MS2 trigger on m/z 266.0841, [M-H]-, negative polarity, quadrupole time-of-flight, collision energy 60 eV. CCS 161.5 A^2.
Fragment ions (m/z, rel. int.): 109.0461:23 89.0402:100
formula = C13H14FNO4
groups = carboxylic acid, amide, benzene ring, aryl fluoride
smiles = Cc1c(F)cccc1C(=O)NC1(C(=O)O)CCOC1
name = 3-(3-fluoro-2-methylbenzamido)oxolane-3-carboxylic acid
